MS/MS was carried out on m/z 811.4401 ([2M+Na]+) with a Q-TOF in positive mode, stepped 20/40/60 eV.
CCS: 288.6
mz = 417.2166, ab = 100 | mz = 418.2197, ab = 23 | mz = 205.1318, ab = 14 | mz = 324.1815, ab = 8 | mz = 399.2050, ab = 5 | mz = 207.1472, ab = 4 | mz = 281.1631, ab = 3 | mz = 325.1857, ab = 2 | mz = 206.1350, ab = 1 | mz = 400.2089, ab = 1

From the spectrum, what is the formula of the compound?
C24H30N2O3
For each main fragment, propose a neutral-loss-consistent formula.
399.2050 C24H28N2NaO2+, 281.1631 C16H22N2NaO+, 207.1472 C10H20N2NaO+, 205.1318 C10H18N2NaO+
Does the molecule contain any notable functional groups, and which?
amide, benzene ring, piperidine
Candidate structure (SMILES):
CCCCC(=O)NC1CCN(C(=O)C(Oc2ccccc2)c2ccccc2)CC1
